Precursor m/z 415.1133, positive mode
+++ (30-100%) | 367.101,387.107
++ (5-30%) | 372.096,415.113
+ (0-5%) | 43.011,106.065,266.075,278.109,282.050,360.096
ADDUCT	[M+H]+
FORMULA	C22H15FN6S
SMILES	Cc1ccc(-n2nnnc2-c2cnc(-c3cccs3)nc2-c2ccccc2F)cc1
INSTRUMENT	Orbitrap ID-X
COLLISION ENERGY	20% (normalized)
